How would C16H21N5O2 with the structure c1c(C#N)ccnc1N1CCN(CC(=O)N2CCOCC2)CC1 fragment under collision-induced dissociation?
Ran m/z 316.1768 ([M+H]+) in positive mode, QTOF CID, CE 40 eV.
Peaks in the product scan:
82.065[10], 146.072[73], 172.088[100], 186.090[8], 201.114[34]
